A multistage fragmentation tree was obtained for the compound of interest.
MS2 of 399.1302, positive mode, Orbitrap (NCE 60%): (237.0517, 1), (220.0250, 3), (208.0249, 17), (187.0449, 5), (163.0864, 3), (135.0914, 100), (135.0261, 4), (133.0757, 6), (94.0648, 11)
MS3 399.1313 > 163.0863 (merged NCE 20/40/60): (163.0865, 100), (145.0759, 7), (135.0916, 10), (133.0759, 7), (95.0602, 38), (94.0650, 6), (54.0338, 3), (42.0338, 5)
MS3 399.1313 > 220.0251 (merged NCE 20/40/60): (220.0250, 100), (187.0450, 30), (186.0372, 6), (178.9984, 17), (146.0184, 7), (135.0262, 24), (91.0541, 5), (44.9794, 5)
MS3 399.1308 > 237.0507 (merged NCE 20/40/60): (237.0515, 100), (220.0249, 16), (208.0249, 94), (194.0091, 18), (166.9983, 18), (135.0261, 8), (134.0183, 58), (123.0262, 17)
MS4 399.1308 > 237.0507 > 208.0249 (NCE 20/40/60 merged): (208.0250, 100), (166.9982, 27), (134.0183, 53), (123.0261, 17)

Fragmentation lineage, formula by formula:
C20H23N4OS2+ -(C11H12N2S2)-> C9H11N2O+
C20H23N4OS2+ -(C9H13N3O)-> C11H10NS2+
C20H23N4OS2+ -(C9H10N2O)-> C11H13N2S2+ -(CH3N)-> C10H10NS2+
Adduct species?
[M+H]+
What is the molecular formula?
C20H22N4OS2
Structure, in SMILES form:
Cc1nc(-c2cc3c(s2)CCN(C(=O)C2CCc4cnn(C)c4C2)C3)cs1
